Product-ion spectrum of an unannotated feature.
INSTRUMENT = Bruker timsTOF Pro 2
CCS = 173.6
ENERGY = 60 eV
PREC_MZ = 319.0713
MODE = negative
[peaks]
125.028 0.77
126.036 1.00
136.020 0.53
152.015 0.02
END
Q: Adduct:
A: [M-H]-
Q: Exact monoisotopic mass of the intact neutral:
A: 320.0784
Q: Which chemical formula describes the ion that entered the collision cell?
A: C13H11F4N2O3-
Q: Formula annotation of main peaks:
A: 126.036 C6H5FNO-; 125.028 C6H4FNO-
Q: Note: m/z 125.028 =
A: C6H4FNO-
Q: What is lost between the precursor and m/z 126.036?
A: C7H6F3NO2
Q: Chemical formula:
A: C13H12F4N2O3
Q: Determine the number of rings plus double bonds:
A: 7
Q: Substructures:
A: amide, lactam, phenol, benzene ring, trifluoromethyl, aryl fluoride
Q: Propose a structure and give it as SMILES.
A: O=C(Nc1cc(F)ccc1O)C1CC(=O)N(CC(F)(F)F)C1
